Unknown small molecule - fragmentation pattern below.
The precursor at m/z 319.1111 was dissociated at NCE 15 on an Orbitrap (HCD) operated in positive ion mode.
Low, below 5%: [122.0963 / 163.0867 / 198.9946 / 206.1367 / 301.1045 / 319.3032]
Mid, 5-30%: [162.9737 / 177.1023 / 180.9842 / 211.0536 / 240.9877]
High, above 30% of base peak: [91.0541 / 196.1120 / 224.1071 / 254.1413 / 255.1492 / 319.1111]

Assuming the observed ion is [M+H]+, M is 319.1111 - 1.0073 = 318.1038 Da.
Accurate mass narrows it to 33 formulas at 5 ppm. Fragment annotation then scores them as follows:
C16H18N2O3S 0.0 ppm, 86%
C14H12F2N6O -0.8 ppm, 60%
C16H16ClFN4 -2.9 ppm, 59%
C11H13F3N6O2 -4.4 ppm, 60%
Top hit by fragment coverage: C16H18N2O3S [0.0 ppm, RDBE 9]
Sub-formulas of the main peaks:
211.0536 C9H11N2O2S+, loss of C7H8O
163.0867 C9H11N2O+, loss of C7H8O2S
122.0963 C8H12N+, loss of C8H7NO3S
91.0541 C7H7+, loss of C9H12N2O3S; benzyl/tropylium
Structural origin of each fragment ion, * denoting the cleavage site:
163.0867 *Nc1ccc(CC(=O)NC)cc1
91.0541 *Cc1ccccc1
The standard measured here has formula C16H18N2O3S and structure CNC(=O)Cc1ccc(NS(=O)(=O)Cc2ccccc2)cc1.
